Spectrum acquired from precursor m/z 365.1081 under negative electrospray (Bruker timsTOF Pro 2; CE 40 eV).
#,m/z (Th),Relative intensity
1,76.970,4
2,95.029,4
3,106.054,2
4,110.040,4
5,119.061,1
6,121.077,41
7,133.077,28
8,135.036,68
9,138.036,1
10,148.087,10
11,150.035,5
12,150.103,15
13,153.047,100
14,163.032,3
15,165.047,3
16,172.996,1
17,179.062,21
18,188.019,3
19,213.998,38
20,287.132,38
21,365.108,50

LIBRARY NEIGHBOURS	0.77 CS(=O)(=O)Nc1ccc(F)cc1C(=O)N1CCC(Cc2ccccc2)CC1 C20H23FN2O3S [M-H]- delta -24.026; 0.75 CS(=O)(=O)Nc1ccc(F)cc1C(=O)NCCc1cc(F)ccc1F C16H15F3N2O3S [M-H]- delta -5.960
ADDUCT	[M-H]-
FORMULA	C16H19FN4O3S
SMILES	CS(=O)(=O)Nc1ccc(F)cc1C(=O)N1CCCC(c2ccn[nH]2)C1
NAME	N-{4-fluoro-2-[3-(1H-pyrazol-5-yl)piperidine-1-carbonyl]phenyl}methanesulfonamide
